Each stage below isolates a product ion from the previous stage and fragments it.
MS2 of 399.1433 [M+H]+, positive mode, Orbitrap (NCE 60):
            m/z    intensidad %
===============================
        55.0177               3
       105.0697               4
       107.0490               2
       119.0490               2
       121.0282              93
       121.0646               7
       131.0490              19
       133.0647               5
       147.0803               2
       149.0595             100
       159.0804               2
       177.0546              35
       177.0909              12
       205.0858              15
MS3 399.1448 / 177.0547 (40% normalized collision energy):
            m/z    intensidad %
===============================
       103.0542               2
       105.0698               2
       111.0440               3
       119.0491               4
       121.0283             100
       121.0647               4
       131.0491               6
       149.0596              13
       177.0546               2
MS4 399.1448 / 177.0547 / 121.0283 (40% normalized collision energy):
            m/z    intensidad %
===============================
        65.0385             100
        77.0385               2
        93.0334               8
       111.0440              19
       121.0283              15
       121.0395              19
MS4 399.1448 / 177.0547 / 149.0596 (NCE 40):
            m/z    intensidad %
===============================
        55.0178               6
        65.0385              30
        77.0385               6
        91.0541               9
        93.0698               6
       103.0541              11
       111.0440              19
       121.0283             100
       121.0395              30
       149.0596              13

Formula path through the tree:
C22H23O7+, minus C12H14O4 gives C10H9O3+, minus C3H4O gives C7H5O2+
C22H23O7+, minus C12H14O4 gives C10H9O3+, minus CO gives C9H9O2+
Question: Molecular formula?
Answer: C22H22O7
Question: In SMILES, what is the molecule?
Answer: CCOc1ccc(C(=O)CCC(=O)OCC(=O)c2ccc3c(c2)OCCO3)cc1
